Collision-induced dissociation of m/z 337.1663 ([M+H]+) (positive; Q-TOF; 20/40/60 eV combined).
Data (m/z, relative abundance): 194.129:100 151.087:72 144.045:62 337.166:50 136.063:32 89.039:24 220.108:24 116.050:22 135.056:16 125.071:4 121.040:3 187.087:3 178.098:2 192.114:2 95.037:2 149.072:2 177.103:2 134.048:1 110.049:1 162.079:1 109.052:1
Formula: C19H20N4O2
Groups: amide; methoxy; aniline nitrogen; benzene ring; pyridine; indole; piperazine
Smiles: COc1cccnc1N1CCN(C(=O)c2cc3ccccc3[nH]2)CC1
